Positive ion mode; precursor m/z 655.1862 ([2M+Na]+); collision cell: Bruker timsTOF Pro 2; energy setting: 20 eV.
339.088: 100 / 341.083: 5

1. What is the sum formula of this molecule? C17H17ClN2O2
